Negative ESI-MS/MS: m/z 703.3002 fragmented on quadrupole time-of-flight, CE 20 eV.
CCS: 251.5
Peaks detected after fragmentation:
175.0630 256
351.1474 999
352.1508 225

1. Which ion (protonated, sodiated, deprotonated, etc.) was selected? [2M-H]-
2. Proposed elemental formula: C19H20N4O3
3. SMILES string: CCC(CNC(=O)c1ccc2c(c1)nnn2C)(C(=O)O)c1ccccc1
